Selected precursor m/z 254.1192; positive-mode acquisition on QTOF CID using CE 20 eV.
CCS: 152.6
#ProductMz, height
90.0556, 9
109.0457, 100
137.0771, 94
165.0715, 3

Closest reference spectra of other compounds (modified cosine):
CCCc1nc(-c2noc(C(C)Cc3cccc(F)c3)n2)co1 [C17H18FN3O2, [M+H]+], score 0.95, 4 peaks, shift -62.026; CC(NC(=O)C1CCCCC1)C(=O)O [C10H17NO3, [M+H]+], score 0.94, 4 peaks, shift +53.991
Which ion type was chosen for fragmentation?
[M+H]+
Neutral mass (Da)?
253.1114
Candidate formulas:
C13H16FNO3 (+2.0 ppm), C10H17F2NO4 (-2.5 ppm), C11H18F3NS (+2.8 ppm), C13H19NO2S (-6.8 ppm); 16 CHNOPSFCl formulas within 10 ppm
Formula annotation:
C13H16FNO3
What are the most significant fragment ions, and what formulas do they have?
165.0715 C10H10FO+; 137.0771 C9H10F+; 109.0457 C7H6F+; 90.0556 C3H8NO2+
Identify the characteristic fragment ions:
109.0457 = fluorobenzyl
Total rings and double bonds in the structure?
6
What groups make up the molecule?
carboxylic acid, amide, benzene ring, aryl fluoride
Canonical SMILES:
CC(Cc1ccccc1F)C(=O)NC(C)C(=O)O
